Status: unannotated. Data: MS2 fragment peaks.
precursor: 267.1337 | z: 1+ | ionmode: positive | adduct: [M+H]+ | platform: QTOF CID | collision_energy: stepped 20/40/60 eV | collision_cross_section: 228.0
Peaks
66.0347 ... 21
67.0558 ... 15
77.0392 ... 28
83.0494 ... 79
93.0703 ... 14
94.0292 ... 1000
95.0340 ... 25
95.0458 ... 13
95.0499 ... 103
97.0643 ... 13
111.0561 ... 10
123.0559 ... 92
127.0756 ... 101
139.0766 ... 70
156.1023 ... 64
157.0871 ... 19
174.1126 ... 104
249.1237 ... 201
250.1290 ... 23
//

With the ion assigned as [M+H]+, the free molecule has mass 267.1337 - 1.0073 = 266.1264.
Candidates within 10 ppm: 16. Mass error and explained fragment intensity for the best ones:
C13H18N2O4 -0.9 ppm, 92%
C7H19N6O3P +3.0 ppm, 31%
C9H14N8O2 +9.2 ppm, 76%
The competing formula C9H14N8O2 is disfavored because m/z 249.1237, explained by C13H18N2O4 as C13H17N2O3+, is not a subformula ion of it.
Formula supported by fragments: C13H18N2O4, -0.9 ppm, RDBE 6.
Reading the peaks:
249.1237 C13H17N2O3+, loss of water (H2O)
174.1126 C8H16NO3+, loss of C5H3NO
127.0756 C7H11O2+, loss of C6H8N2O2
95.0499 C6H7O+, loss of C7H12N2O3
94.0292 C5H4NO+, loss of C8H15NO3
Compound: O=C(NCC(C(=O)O)C1CCOCC1)c1ccc[nH]1; Formula: C13H18N2O4
